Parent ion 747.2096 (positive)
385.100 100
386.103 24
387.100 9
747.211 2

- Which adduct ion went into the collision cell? [2M+Na]+
- Which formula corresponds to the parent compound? C18H19FN2O3S
- Instrument: Bruker timsTOF Pro 2
- Which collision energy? 20 eV
- Collision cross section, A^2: 270.6
